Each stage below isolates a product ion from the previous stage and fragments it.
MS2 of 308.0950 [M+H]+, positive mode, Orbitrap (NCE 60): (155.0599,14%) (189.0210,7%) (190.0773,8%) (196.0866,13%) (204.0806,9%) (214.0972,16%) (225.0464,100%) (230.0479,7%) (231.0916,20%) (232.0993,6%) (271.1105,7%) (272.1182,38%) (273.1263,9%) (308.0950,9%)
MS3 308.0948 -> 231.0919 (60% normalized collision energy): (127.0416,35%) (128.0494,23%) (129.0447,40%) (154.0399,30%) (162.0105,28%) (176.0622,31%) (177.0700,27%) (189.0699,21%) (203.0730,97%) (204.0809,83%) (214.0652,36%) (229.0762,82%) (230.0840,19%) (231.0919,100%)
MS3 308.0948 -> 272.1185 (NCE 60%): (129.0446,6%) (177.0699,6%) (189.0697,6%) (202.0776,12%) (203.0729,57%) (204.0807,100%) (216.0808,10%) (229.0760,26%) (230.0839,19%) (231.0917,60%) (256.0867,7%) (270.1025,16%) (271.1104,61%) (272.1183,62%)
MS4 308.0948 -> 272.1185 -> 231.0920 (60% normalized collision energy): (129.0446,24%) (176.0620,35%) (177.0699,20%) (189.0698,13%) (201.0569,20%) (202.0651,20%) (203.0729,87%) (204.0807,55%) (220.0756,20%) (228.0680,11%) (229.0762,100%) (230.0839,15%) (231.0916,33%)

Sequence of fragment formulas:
C18H15ClN3+ -(ClH)-> C18H14N3+ -(C2H3N)-> C16H11N2+
Question: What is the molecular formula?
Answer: C18H14ClN3
Question: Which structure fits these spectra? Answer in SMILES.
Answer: Cc1nnc2n1-c1ccccc1C(c1ccc(Cl)cc1)=CC2
